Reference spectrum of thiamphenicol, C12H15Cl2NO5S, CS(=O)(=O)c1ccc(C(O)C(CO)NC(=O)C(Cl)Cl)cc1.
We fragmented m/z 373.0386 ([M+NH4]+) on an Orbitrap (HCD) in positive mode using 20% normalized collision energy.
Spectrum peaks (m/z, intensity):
peak_mz	relative abundance [%]
211.0421	2
229.0056	3
241.0050	22
307.9908	100
319.9922	2
338.0011	61
356.0123	3
